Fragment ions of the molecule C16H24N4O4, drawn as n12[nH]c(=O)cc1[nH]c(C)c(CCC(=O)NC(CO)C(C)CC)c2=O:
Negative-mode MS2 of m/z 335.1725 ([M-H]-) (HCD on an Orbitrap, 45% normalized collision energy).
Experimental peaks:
164.0452 100 [C7H6N3O2-]
335.1700 52 [C16H23N4O4-]
176.0452 51 [C8H6N3O2-]
156.1018 43
41.9979 32 [CNO-]
177.0530 21 [C8H7N3O2-]
58.0291 19 [C2H4NO-]
149.0711 17
149.0580 16
